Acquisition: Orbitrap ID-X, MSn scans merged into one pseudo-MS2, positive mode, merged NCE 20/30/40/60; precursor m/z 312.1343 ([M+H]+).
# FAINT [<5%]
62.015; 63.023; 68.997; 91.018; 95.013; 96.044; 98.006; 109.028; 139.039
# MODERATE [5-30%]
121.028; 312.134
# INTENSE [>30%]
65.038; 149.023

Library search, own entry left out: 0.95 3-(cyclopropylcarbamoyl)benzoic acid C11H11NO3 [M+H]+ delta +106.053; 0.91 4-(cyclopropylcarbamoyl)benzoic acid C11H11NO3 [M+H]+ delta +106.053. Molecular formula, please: C17H17N3O3. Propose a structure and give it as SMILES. O=C(c1ccc2c(c1)OCO2)N1CCC(Nc2cccnc2)C1.
